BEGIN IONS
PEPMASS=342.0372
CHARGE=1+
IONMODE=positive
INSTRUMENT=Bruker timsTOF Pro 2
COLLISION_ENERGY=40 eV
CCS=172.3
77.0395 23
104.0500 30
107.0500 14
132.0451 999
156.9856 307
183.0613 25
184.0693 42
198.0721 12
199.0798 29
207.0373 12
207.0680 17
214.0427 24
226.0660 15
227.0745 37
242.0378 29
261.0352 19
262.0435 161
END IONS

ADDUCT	[M+H]+
FORMULA	C15H13ClFNO3S
NAME	4-chloro-2-fluoro-N-[3-(methanesulfonylmethyl)phenyl]benzamide
SMILES	CS(=O)(=O)Cc1cccc(NC(=O)c2ccc(Cl)cc2F)c1
